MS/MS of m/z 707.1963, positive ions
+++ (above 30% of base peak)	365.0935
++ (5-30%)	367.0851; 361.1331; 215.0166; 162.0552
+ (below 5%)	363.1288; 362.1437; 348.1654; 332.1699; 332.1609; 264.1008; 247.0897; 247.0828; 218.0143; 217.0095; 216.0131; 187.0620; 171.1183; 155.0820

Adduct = [2M+Na]+
Formula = C18H18N2O3S
Precursor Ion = C36H36N4NaO6S2+
Groups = amide; lactam; benzene ring; thiophene
Smiles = O=C(NC1CCCCNC1=O)c1cc2c(s1)-c1ccccc1OC2
Instrument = Bruker timsTOF Pro 2
Collision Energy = 60 eV
Ccs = 257.1
